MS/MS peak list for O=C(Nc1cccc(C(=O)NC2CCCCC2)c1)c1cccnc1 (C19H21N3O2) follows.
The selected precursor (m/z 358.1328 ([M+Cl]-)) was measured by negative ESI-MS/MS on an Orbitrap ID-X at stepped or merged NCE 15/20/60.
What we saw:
mz,intensity,formula
322.1555,100,C19H20N3O2-
92.0499,17,C6H6N-
243.1129,15,C14H15N2O2-
358.1319,12,
118.0292,5,C7H4NO-
300.0445,5,
41.9980,4,CNO-
